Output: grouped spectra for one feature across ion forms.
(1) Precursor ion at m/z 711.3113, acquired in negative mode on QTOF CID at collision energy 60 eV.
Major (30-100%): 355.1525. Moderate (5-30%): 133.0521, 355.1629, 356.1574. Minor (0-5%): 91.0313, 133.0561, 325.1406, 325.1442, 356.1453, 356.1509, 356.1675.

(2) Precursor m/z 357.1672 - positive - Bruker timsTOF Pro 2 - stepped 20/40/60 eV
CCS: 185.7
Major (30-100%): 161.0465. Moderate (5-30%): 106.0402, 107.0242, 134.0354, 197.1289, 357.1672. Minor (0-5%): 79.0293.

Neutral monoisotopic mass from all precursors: 356.1593 from 711.3113 as [2M-H]-, 356.1599 from 357.1672 as [M+H]+.
1. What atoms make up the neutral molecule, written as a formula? C17H20N6O3
2. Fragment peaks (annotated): from the [2M-H]- precursor, 355.1525 C17H19N6O3-, 133.0521 C6H5N4-, 91.0313 C5H3N2-
3. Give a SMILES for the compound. COCCn1cc(C2OCCC2C(=O)Nc2ccc3nncn3c2)cn1
